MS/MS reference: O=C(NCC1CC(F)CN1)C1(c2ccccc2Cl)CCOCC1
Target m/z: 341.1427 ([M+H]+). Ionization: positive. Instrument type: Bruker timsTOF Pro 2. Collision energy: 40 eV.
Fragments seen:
102.072  218
115.054  43
116.063  49
125.016  1000
129.070  55
130.078  88
138.995  57
139.031  303
141.070  101
142.078  273
151.032  498
165.047  239
177.047  284
195.058  421
